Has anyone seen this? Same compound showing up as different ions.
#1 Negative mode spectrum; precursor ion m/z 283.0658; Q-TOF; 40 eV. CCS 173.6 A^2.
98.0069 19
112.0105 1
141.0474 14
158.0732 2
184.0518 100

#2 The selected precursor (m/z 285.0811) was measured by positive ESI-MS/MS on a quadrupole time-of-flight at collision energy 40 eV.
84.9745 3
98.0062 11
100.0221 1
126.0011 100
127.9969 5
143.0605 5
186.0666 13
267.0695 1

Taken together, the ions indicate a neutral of 284.0731 from 283.0658 as [M-H]-; 284.0738 from 285.0811 as [M+H]+.
FORMULA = C14H12N4OS
FRAGMENTS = from the [M+H]+ precursor, 186.0666 C10H8N3O+; 143.0605 C9H7N2+; 126.0011 C5H4NOS+; 98.0062 C4H4NS+
SMILES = c1(NC(=O)c2csc(C)n2)cccc(-c2ncc[nH]2)c1
